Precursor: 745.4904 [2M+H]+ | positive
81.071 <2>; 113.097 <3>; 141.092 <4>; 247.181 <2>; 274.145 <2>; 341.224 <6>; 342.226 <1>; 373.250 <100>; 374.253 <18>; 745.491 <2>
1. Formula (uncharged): C22H32N2O3
2. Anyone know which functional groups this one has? amide; methoxy; benzene ring; piperidine
3. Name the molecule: 1-(2-methoxyethyl)-N-[2-methyl-4-(3-methylpiperidine-1-carbonyl)phenyl]cyclobutane-1-carboxamide
4. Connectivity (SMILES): COCCC1(C(=O)Nc2ccc(C(=O)N3CCCC(C)C3)cc2C)CCC1
5. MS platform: Bruker timsTOF Pro 2
6. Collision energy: stepped 20/40/60 eV
7. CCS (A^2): 274.1
